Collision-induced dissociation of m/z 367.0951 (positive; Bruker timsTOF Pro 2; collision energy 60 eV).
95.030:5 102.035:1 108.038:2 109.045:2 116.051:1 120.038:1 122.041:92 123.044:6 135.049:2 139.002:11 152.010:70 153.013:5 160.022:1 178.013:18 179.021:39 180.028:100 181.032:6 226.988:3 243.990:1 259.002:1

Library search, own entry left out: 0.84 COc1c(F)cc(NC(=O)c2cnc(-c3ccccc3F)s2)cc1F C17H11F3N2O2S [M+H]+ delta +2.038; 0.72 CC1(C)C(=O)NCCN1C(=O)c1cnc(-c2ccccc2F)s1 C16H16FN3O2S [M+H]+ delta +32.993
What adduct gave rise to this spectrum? [M+H]+
Empirical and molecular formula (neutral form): C17H19FN2O2S2
Fragment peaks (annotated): 180.028 C9H7FNS+; 178.013 C9H5FNS+; 95.030 C6H4F+
Structure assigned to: N-cyclopentyl-N-cyclopropyl-2-(4-fluorophenyl)-1,3-thiazole-4-sulfonamide
What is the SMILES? O=S(=O)(c1csc(-c2ccc(F)cc2)n1)N(C1CCCC1)C1CC1
